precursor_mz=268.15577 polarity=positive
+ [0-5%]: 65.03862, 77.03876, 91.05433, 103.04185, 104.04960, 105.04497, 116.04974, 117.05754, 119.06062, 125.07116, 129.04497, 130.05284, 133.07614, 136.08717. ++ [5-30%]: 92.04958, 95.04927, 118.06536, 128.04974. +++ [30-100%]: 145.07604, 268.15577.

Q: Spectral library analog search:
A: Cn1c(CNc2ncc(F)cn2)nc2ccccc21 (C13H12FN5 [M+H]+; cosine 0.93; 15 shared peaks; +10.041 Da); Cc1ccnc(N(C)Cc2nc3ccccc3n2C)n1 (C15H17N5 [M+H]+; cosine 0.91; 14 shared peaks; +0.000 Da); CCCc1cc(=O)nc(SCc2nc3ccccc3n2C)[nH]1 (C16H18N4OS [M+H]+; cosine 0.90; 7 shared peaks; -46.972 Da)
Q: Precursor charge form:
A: [M+H]+
Q: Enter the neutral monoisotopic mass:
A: 267.1484
Q: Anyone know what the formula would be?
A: C15H17N5
Q: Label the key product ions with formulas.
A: 145.07604 C9H9N2+; 136.08717 C7H10N3+; 133.07614 C8H9N2+; 128.04974 C9H6N+; 92.04958 C6H6N+
Q: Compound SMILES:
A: Cc1cc(C)nc(NCc2nc3ccccc3n2C)n1
Q: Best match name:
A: 4,6-dimethyl-N-[(1-methyl-1H-1,3-benzodiazol-2-yl)methyl]pyrimidin-2-amine
Q: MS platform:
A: Orbitrap ID-X
Q: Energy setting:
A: stepped or merged NCE 15/20/30/60
